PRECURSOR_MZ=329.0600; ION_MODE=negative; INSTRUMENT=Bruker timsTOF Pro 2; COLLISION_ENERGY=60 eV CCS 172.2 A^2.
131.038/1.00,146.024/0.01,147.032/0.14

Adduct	[M-H]-
Formula	C16H14N2O4S
Smiles	O=C1Cc2cc(S(=O)(=O)N3CCOc4ccccc43)ccc2N1
